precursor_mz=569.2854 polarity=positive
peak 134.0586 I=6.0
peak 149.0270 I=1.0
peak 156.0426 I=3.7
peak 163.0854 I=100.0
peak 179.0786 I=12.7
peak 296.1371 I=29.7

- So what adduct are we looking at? [2M+Na]+
- Determine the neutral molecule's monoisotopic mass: 273.1477
- Elemental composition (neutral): C15H19N3O2
- Structure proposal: CCC(CC)C(=O)Nc1nonc1-c1ccc(C)cc1
- Instrument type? Bruker timsTOF Pro 2
- Energy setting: 60 eV
- CCS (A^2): 249.9
